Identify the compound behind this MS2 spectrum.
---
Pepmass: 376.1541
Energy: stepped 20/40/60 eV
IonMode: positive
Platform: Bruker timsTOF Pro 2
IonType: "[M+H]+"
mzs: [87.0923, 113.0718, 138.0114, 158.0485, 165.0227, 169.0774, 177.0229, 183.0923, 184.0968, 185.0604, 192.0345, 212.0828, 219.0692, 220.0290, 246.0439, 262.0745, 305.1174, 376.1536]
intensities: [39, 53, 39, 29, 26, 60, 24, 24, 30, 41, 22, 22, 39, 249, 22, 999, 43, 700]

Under [M+H]+, neutral M equals 376.1541 - 1.0073 = 375.1468 Da.
89 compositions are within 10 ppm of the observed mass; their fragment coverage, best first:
C13H19F2N7O4 +0.4 ppm, 100%
C18H22ClN5O2 +1.7 ppm, 100%
C17H22N5O3P +2.1 ppm, 100%
C16H21N7O2S -2.5 ppm, 100%
C13H23Cl2N9 +3.9 ppm, 93%
Fragment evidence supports C18H22ClN5O2 and C13H19F2N7O4 equally; accepted formula C18H22ClN5O2 at +1.7 ppm with RDBE 10.
Assign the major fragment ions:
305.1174 C15H18ClN4O+, loss of C3H5NO
262.0745 C13H13ClN3O+, loss of C5H10N2O
220.0290 C10H7ClN3O+, loss of C8H16N2O
219.0692 C12H12ClN2+, loss of C6H11N3O2
113.0718 C5H9N2O+, loss of C13H14ClN3O
87.0923 C4H11N2+, loss of C14H12ClN3O2
Structure: c1cccc(Cl)c1-n1ncc(NC(=O)N2CCNC(=O)C2C)c1C(C)C (C18H22ClN5O2).
